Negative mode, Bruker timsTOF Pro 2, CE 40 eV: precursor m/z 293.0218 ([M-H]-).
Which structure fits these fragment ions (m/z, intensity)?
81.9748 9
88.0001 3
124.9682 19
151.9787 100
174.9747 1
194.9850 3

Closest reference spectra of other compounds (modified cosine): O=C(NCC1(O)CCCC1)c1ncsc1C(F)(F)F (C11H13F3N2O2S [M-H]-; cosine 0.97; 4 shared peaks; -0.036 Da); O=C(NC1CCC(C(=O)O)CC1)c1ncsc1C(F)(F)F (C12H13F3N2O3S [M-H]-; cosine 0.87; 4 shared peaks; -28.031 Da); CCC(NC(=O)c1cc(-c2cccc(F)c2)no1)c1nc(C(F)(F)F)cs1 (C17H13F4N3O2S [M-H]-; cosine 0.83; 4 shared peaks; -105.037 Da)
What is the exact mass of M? 294.0286
Give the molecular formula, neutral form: C10H9F3N2O3S
Resolved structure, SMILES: c1nc(C(=O)NCC2(C(=O)O)CC2)c(C(F)(F)F)s1
